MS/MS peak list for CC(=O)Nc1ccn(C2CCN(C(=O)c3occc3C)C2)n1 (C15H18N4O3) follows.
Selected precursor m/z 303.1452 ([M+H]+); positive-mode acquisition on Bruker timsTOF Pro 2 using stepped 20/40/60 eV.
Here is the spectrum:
109.029: 999 = C6H5O2+ | 178.089: 149 = C10H12NO2+ | 179.094: 207 = C8H11N4O+ | 221.104: 438 = C10H13N4O2+ | 261.136: 503 = C13H17N4O2+ | 285.136: 112 = C15H17N4O2+ | 303.147: 215 = C15H19N4O3+
Collision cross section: 163.3
